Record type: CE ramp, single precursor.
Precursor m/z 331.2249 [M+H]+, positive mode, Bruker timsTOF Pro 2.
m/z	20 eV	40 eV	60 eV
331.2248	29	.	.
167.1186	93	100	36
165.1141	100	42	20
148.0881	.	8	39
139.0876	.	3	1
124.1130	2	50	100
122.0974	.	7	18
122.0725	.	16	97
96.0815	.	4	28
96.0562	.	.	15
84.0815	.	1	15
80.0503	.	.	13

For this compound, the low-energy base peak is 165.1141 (C8H13N4+) and the high-energy base peak is 124.1130 (C8H14N+).
fragments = 167.1186 C9H15N2O+, 165.1141 C8H13N4+, 148.0881 C8H10N3+, 124.1130 C8H14N+, 122.0974 C8H12N+, 122.0725 C6H8N3+, 96.0815 C6H10N+, 96.0562 C4H6N3+
formula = C17H26N6O
smiles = C1CN(C(=O)NC2CCN(C3CC3)CC2)CCN1c1cccnn1
name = N-(1-cyclopropylpiperidin-4-yl)-4-(pyridazin-3-yl)piperazine-1-carboxamide
